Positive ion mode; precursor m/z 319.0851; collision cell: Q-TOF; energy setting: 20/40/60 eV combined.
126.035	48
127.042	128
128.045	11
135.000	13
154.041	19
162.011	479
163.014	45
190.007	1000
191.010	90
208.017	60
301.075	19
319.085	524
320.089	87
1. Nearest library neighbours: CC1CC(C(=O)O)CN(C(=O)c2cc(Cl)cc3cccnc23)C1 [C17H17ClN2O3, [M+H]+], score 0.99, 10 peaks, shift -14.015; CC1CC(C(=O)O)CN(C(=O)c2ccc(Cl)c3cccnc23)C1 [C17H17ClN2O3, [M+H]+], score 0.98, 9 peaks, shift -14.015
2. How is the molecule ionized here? [M+H]+
3. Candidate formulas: C9H15ClN8OS (+0.1 ppm), C16H15ClN2O3 (+2.2 ppm), C10H10N10OS (+5.8 ppm), C11H21ClF2N2S2 (-7.7 ppm); 77 CHNOPSFCl formulas within 10 ppm
4. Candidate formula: C16H15ClN2O3
5. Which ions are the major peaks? 190.007 C10H5ClNO+, 162.011 C9H5ClN+, 127.042 C9H5N+, 126.035 C9H4N+
6. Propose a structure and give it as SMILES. c1(C(=O)N2CCCC(C(=O)O)C2)cc(Cl)cc2cccnc12
